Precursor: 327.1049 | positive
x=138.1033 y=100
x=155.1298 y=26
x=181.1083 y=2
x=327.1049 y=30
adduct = [M+H]+
neutral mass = 326.0968
formula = C14H19ClN4OS
fragments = 155.1298 C7H15N4+; 138.1033 C7H12N3+
rdbe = 7
smiles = Cc1nnc(C(NC(=O)CCc2ccc(Cl)s2)C(C)C)[nH]1
instrument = Bruker timsTOF Pro 2
collision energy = 20 eV
ccs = 169.8
